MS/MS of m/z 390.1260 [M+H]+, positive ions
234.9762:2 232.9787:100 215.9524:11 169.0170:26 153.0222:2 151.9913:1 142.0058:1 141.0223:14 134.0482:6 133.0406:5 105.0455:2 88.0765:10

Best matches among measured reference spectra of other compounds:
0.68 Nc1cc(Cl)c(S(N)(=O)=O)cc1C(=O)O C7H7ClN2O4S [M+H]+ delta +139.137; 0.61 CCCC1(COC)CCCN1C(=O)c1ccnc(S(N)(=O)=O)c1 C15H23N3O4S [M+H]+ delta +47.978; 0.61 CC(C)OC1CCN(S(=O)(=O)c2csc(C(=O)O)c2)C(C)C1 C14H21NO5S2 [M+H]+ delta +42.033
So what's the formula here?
C16H24ClN3O4S
Write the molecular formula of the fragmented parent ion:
C16H25ClN3O4S+
Inferred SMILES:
CCC(C)(C)NC(=O)c1ccc(NS(=O)(=O)N2CC(OC)C2)cc1Cl
Which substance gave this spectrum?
2-chloro-4-{[(3-methoxyazetidin-1-yl)sulfonyl]amino}-N-(2-methylbutan-2-yl)benzamide
Instrument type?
Bruker timsTOF Pro 2
Collision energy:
40 eV
Collision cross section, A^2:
196.7
